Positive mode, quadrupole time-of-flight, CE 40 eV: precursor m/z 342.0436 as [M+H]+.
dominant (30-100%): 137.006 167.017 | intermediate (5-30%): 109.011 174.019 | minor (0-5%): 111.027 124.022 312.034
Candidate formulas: C15H5F2N5O3 (+0.8 ppm), C15H13F2NO2S2 (+2.2 ppm), C12H6F3N5O4 (-2.5 ppm), C19H8N3O2P (+2.7 ppm), C11H12N5O4PS (+4.6 ppm); 107 CHNOPSFCl formulas within 10 ppm. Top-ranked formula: C15H13F2NO2S2. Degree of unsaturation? 9. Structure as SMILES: O=C(Nc1ccc(SC(F)F)cc1)c1cc2c(s1)CCOC2.
